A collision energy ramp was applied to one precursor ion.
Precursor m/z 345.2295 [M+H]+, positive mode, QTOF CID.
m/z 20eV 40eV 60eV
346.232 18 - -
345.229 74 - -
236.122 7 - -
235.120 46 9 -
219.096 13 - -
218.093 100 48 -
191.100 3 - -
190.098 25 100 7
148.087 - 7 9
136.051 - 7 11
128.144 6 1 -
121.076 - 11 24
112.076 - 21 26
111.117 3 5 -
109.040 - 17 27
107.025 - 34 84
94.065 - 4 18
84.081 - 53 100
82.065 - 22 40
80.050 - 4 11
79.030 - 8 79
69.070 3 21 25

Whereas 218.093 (C11H12N3O2+) is the most intense fragment under gentle conditions, 84.081 (C5H10N+) prevails under harsh ones.
- Which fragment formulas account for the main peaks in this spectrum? 235.120 C11H15N4O2+; 218.093 C11H12N3O2+; 190.098 C10H12N3O+; 136.051 C6H6N3O+; 121.076 C7H9N2+; 112.076 C6H10NO+; 109.040 C5H5N2O+; 107.025 C5H3N2O+
- What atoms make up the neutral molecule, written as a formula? C19H28N4O2
- What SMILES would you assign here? Cc1nc(C#N)c(N2CCC(C(=O)NC3CCCC(C)CC3)CC2)o1
